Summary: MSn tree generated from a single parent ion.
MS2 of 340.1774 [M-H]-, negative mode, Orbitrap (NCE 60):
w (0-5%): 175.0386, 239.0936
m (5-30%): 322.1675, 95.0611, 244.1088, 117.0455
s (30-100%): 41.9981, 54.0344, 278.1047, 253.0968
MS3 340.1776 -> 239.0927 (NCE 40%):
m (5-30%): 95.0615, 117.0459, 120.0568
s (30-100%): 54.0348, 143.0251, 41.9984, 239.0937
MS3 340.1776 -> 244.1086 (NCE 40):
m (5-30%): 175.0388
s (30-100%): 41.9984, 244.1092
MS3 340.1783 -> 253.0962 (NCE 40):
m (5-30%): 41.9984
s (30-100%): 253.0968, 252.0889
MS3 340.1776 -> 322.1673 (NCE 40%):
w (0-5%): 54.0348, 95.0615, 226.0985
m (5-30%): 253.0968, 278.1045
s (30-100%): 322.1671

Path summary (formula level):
C18H22N5O2- -(C5H11NO)-> C13H11N4O-
C18H22N5O2- -(C5H8N2)-> C13H14N3O2-
C18H22N5O2- -(C5H11O)-> C13H11N5O-
C18H22N5O2- -(H2O)-> C18H20N5O-
Formula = C18H23N5O2
Smiles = Cc1cc(C(=O)Nc2ccc(C(N)=O)c(N3CCCCC3)c2)n(C)n1
